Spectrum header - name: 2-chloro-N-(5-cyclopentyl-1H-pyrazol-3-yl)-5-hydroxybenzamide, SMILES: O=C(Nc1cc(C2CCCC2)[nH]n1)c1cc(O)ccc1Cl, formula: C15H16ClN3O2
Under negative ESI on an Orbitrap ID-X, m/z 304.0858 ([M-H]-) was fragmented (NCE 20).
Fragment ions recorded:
strong (>30%): 304.085 268.108
medium (5-30%): 199.038 176.082
